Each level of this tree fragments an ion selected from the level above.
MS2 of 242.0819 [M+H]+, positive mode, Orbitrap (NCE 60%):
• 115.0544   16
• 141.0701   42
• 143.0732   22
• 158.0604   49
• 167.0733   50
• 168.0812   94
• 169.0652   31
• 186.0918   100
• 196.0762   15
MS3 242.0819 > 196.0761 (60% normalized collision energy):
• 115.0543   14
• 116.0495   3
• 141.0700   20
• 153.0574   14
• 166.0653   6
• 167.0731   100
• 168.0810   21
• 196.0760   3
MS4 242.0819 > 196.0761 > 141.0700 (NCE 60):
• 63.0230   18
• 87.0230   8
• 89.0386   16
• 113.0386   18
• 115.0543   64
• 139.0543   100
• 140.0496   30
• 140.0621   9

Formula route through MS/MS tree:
C14H12NO3+ -(CH2O2)-> C13H10NO+ -(C2HNO)-> C11H9+
Composition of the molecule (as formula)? C14H11NO3. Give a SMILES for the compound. CC1(C)C(=O)NC2=C1C(=O)C(=O)c1ccccc12.
